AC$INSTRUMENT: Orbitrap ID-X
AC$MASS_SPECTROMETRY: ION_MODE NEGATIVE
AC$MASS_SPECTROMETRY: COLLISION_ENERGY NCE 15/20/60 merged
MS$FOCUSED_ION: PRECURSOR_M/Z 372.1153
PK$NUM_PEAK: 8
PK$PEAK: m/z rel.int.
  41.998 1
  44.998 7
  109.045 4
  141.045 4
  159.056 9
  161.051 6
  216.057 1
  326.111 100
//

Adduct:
[M+HCOO]-
Formula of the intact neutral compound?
C18H15F2N3O
Canonical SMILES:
Cc1ccc(F)cc1C(=O)NCc1ccc(-n2ccnc2)c(F)c1
